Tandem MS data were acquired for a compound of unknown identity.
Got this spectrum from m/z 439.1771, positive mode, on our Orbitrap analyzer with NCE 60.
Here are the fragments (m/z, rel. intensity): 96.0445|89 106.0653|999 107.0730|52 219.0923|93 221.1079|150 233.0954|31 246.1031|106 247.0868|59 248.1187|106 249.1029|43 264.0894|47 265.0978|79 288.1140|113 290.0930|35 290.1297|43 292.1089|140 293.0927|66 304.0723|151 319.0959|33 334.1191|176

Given [M+H]+, one obtains M = 439.1771 - 1.0073 = 438.1698 Da.
Got 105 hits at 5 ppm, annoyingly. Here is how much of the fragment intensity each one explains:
C19H22N10OS -0.1 ppm, 100%
C23H23FN4O4 -1.2 ppm, 100%
C17H24FN8O3P +1.2 ppm, 98%
C26H22N4O3 +1.4 ppm, 100%
Tie-break: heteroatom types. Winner C26H22N4O3 (+1.4 ppm, RDBE 18); runner-up C19H22N10OS needs more element kinds.
Proposed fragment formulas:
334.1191 C19H16N3O3+, loss of C7H7N
292.1089 C17H14N3O2+, loss of C9H9NO
288.1140 C18H14N3O+, loss of C8H9NO2
265.0978 C16H13N2O2+, loss of C10H10N2O
247.0868 C16H11N2O+, loss of C10H12N2O2
221.1079 C15H13N2+, loss of C11H10N2O3
219.0923 C15H11N2+, loss of C11H12N2O3
106.0653 C7H8N+, loss of C19H15N3O3
96.0445 C5H6NO+, loss of C21H17N3O2
Explained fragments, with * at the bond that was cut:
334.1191 *n1cc(-c2ccc(C(=O)O)cc2)c2ncc(-c3c(C)noc3C)cc21
288.1140 *c1ccc(-c2cn(*)c3cc(-c4c(C)noc4C)cnc23)cc1
265.0978 *c1cnc2c(-c3ccc(C(=O)O)cc3)cn(C(*)C)c2c1
106.0653 *C(C)c1ccccn1
We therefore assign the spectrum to Cc1noc(C)c1-c1cnc2c(-c3ccc(C(=O)O)cc3)cn(C(C)c3ccccn3)c2c1, a compound of formula C26H22N4O3.
So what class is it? Substituted pyrroles
